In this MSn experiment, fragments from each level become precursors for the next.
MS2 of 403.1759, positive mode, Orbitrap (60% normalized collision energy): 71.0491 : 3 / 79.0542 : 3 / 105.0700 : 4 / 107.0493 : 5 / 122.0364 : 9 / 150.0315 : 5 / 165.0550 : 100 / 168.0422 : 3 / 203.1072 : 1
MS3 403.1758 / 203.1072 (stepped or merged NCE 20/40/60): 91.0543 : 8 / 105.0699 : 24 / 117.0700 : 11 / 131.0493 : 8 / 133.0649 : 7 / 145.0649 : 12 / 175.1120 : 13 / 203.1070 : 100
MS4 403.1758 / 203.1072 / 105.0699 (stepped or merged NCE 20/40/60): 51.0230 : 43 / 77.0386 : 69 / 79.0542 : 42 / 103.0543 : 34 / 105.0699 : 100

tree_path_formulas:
C22H27O7+, minus C9H12O5 gives C13H15O2+, minus C5H6O2 gives C8H9+
ADDUCT: [M+H]+
FORMULA: C22H26O7
SMILES: CCCC1=CC2=C(CO1)C(=O)C(C)(O)C(OC(=O)c1c(C)cc(OC)cc1O)C2
